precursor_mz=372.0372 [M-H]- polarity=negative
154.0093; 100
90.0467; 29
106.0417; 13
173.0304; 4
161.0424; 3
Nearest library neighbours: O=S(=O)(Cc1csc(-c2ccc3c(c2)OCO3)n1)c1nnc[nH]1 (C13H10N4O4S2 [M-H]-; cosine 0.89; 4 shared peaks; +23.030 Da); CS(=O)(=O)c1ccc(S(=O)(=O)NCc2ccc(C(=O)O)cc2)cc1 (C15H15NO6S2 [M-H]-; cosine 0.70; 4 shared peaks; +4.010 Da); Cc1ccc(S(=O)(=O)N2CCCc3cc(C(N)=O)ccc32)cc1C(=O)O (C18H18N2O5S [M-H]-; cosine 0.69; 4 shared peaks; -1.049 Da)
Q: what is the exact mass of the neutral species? 373.0442
Formulas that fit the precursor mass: C10H17ClFN5O3S2 (-0.2 ppm), C18H15NO4S2 (+0.6 ppm), C11H12N5O8P (+5.7 ppm), C13H11Cl2F2N7 (+6.4 ppm), C12H13FN5O4PS (+9.3 ppm); 161 CHNOPSFCl formulas within 10 ppm
Deduce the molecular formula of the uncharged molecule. C18H15NO4S2
Exercise: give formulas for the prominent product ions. 154.0093 C7H6O2S-; 106.0417 C7H6O-; 90.0467 C7H6-
Contained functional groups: carboxylic acid; sulfone; benzene ring; thiazole
Elucidated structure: Cc1ccc(S(=O)(=O)Cc2csc(-c3cccc(C(=O)O)c3)n2)cc1
Compound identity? 3-{4-[(4-methylbenzenesulfonyl)methyl]-1,3-thiazol-2-yl}benzoic acid
Instrument: Bruker timsTOF Pro 2
Collision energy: 40 eV
Collision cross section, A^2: 190.4
